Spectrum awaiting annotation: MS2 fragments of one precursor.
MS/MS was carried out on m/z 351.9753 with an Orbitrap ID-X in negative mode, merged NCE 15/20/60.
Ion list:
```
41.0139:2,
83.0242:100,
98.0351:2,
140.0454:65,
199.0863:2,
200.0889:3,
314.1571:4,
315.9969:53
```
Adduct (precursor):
[M+Cl]-
What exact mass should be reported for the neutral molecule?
317.0059
Deduce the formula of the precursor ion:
C11H12Cl2N3O2S2-
Chemical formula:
C11H12ClN3O2S2
Equivalents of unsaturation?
7
Functional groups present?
amide, thioether, thiophene, aryl chloride
Any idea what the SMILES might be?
CC(=O)NC1=NN(C(C)=O)C(C)(c2ccc(Cl)s2)S1
